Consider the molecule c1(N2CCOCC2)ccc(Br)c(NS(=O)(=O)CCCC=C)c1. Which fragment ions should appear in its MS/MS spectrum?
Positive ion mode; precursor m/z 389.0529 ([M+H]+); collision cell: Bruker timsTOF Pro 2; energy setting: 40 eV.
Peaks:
178.1102	100
256.0209	93
120.0686	54
177.1027	37
176.0948	32
147.0922	31
310.1354	26
197.9790	18
